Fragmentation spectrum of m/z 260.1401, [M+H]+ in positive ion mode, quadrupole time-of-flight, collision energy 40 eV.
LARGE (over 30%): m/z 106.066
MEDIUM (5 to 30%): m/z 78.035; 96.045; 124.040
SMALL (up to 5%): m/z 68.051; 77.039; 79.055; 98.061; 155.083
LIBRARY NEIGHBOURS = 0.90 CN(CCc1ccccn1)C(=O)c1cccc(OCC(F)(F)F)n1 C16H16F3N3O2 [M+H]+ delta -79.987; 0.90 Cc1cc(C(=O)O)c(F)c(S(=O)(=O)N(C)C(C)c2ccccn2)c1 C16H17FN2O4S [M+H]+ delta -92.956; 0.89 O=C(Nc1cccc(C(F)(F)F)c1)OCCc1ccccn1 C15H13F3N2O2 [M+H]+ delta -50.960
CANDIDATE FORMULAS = C14H17N3O2 (+2.9 ppm), C11H21ClF3N (+5.3 ppm), C9H18ClN7 (+6.2 ppm); 12 CHNOPSFCl formulas within 10 ppm
FORMULA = C14H17N3O2
PRECURSOR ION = C14H18N3O2+
SMILES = Cc1nc(C)c(C(=O)N(C)C(C)c2ccccn2)o1
